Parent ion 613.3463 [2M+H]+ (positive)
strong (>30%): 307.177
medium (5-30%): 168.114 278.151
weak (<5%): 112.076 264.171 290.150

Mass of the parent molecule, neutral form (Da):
306.1692
Formula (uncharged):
C15H22N4O3
SMILES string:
CC1CC(=O)NCC1C(=O)N1CCC(Cc2ncon2)CC1
Instrument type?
Bruker timsTOF Pro 2
Energy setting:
40 eV
CCS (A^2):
242.8
